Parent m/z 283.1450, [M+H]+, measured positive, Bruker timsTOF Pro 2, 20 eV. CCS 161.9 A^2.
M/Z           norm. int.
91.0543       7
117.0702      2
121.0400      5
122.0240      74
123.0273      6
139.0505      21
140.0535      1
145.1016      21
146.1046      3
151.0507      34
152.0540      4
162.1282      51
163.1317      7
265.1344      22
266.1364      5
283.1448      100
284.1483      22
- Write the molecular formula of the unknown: C17H18N2O2
- Marker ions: 91.0543 = benzyl/tropylium
- Putative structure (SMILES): O=C(c1cccnc1O)N1CCCC1Cc1ccccc1
